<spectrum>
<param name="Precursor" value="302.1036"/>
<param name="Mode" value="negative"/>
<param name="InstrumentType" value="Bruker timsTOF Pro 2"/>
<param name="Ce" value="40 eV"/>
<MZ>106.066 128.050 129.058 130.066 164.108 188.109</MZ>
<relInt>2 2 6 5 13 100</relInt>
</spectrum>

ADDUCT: [M-H]-
FORMULA: C16H17NO5
FRAGMENTS: 164.108 C10H14NO-, 130.066 C9H8N-, 129.058 C9H7N-
GROUPS: carboxylic acid; amide; benzene ring; furan
SMILES: CC(C)OCc1cccc(NC(=O)c2cc(C(=O)O)co2)c1
